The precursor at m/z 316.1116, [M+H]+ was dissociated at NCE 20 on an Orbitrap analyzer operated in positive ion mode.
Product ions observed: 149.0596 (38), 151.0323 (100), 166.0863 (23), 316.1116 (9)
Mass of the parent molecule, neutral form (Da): 315.1041. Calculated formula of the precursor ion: C16H18N3O2S+. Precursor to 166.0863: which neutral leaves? C7H6N2S. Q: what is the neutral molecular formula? C16H17N3O2S. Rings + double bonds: 10. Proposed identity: 2-methoxy-3-methyl-N-[(6-methylpyridin-2-yl)carbamothioyl]benzamide. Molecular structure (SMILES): COc1c(C)cccc1C(=O)NC(=S)Nc1cccc(C)n1.
